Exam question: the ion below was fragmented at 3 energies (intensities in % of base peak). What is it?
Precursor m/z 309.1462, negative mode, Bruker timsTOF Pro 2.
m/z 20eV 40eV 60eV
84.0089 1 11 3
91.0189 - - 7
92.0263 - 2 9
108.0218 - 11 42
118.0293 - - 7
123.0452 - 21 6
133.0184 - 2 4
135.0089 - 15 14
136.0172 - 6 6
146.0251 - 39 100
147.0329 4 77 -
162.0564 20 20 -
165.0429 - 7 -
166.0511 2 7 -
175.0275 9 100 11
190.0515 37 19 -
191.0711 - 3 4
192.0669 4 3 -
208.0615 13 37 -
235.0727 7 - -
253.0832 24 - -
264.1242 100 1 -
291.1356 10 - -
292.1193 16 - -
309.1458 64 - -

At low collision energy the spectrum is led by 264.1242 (C14H18NO4-); at high energy, 146.0251 (C8H4NO2-) takes over.
ADDUCT	[M-H]-
FRAGMENTS	292.1193 C15H18NO5-; 291.1356 C15H19N2O4-; 264.1242 C14H18NO4-; 253.0832 C11H13N2O5-; 208.0615 C10H10NO4-; 190.0515 C10H8NO3-; 162.0564 C9H8NO2-; 147.0329 C8H5NO2-
FORMULA	C15H22N2O5
SMILES	O=C(N)C(O)CNC(=O)c1ccc(OC)cc1OCC(C)C
